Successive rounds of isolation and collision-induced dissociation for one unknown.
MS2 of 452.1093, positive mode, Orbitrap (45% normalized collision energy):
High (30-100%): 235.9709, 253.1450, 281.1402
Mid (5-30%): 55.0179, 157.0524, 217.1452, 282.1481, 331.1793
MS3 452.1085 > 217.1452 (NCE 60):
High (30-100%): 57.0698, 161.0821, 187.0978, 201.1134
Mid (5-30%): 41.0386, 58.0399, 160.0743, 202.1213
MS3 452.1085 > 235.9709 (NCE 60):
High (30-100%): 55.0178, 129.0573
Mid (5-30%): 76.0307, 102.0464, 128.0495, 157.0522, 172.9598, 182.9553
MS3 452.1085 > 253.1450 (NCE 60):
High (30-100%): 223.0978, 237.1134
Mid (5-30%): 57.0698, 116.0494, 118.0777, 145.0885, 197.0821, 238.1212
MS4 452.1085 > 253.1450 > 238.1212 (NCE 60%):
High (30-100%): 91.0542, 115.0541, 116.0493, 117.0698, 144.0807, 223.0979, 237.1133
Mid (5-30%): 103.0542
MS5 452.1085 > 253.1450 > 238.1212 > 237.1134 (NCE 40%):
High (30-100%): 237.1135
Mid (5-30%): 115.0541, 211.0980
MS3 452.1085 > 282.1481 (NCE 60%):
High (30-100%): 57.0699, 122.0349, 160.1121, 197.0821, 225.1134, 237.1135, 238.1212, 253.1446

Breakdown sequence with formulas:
C22H23BrN5O+ -(C7H6BrNO)-> C15H17N4+ -(CH3)-> C14H14N4+ -(H)-> C14H13N4+
C22H23BrN5O+ -(C6H5BrN)-> C16H18N4O+
Q: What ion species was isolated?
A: [M+H]+
Q: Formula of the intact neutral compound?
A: C22H22BrN5O
Q: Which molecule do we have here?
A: 5-{[(4-BROMOPHENYL)AMINO]METHYL}-2-(4-TERT-BUTYLPHENYL)-4H,7H-[1,2,4]TRIAZOLO[1,5-A]PYRIMIDIN-7-ONE
Q: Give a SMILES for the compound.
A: CC(C)(C)c1ccc(-c2nc3nc(CNc4ccc(Br)cc4)cc(=O)n3[nH]2)cc1
